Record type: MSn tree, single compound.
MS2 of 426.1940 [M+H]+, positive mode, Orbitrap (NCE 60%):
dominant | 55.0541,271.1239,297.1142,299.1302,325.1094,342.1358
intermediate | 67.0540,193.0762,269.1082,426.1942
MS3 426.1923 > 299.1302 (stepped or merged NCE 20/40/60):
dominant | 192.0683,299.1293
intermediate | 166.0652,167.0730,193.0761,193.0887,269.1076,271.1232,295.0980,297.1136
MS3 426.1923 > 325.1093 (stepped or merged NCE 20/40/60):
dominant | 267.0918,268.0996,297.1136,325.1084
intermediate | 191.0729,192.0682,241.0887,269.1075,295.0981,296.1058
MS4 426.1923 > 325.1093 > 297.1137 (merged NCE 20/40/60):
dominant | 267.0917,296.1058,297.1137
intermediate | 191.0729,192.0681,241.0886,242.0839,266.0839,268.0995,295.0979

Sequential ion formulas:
C25H24N5O2+ -(C6H9NO2)-> C19H15N4+
C25H24N5O2+ -(C5H11NO)-> C20H13N4O+ -(CO)-> C19H13N4+
FORMULA	C25H23N5O2
SMILES	O=C(NC1CCOCC1)c1ccc(-c2cc(-c3cn[nH]c3-c3ccccn3)ccn2)cc1
